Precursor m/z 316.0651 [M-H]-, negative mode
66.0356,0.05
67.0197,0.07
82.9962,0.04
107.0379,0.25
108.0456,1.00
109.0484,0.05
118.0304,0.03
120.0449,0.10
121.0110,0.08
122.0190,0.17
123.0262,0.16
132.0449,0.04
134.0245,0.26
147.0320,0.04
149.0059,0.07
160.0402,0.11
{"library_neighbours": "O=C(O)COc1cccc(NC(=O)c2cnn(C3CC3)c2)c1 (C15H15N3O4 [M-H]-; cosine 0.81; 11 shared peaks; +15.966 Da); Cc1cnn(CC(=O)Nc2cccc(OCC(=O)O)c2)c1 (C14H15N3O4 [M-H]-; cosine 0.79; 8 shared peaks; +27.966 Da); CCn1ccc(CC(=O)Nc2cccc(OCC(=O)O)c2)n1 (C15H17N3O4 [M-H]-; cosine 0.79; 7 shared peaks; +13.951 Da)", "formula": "C16H15NO4S", "fragments": "134.0245 C7H4NO2-; 123.0262 C7H7S-; 122.0190 C7H6S-; 108.0456 C6H6NO-; 107.0379 C6H5NO-", "smiles": "O=C(O)COc1cccc(NC(=O)C2CC2c2ccsc2)c1", "name": "rac-2-{3-[(1R,2R)-2-(thiophen-3-yl)cyclopropaneamido]phenoxy}acetic acid", "instrument": "Bruker timsTOF Pro 2", "collision_energy": "60 eV", "ccs": "171.6"}
